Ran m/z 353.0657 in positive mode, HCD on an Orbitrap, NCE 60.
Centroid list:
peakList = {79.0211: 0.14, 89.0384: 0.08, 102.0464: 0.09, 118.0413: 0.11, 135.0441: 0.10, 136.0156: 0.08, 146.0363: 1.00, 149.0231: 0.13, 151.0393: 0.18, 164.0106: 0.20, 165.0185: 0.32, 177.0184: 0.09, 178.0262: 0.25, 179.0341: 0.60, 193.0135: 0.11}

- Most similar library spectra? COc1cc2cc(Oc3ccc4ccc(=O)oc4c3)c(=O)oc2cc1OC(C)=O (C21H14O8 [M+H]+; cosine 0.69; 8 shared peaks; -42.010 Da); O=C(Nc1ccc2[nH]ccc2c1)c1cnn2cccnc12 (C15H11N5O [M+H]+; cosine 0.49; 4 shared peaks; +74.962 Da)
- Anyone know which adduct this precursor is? [M+H]+
- Possible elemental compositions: C19H12O7 (+0.3 ppm), C13H13N4O6P (+3.3 ppm), C11H15F2N4O3PS (+3.9 ppm); 70 CHNOPSFCl formulas within 5 ppm
- Which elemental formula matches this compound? C19H12O7
- Assign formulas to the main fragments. 179.0341 C9H7O4+; 178.0262 C9H6O4+; 165.0185 C8H5O4+; 164.0106 C8H4O4+; 146.0363 C9H6O2+
- Compound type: Phenylpropanoids and polyketides > Coumarins and derivatives > Hydroxycoumarins
- Classification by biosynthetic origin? Shikimates and Phenylpropanoids > Coumarins
- What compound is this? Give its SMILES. COc1cc2cc(Oc3ccc4ccc(=O)oc4c3)c(=O)oc2cc1O
- Annotated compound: Daphnoretin
